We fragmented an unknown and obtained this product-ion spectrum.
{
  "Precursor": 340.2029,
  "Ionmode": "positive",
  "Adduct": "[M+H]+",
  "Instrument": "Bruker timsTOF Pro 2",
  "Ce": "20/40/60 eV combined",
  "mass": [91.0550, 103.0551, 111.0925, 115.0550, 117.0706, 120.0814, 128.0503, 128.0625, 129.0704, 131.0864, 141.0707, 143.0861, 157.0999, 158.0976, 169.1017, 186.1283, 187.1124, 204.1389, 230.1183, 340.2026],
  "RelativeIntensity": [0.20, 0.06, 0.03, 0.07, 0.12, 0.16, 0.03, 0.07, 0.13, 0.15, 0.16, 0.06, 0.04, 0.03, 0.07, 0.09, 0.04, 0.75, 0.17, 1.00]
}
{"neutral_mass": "339.1947", "precursor_ion": "C20H26N3O2+", "fragments": "230.1183 C14H16NO2+, 204.1389 C13H18NO+, 91.0550 C7H7+", "diagnostic_ions": "91.0550 = benzyl/tropylium", "formula": "C20H25N3O2", "rdbe": "10", "groups": "nitrile, urea, benzene ring, pyrrolidine", "smiles": "N#CC1(CNC(=O)N2CC(c3ccccc3)C3COCCC32)CCC1"}
